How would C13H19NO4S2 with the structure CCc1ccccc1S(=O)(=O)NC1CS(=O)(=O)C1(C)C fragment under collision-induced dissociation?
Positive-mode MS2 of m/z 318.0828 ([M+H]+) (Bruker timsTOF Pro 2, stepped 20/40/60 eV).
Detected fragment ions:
{300.0671, 8}  {254.1227, 20} [C13H20NO2S+]  {186.0672, 8}  {186.0588, 22} [C8H12NO2S+]  {171.0272, 5}  {169.0333, 41} [C8H9O2S+]  {169.0280, 8}  {132.0501, 9} [C5H10NOS+]  {119.0838, 5}  {114.0393, 4} [C5H8NS+]  {105.0704, 100} [C8H9+]  {103.0590, 7}  {103.0539, 14} [C8H7+]  {100.0780, 5}  {79.0546, 17} [C6H7+]  {77.0383, 35} [C6H5+]
CCS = 162.7
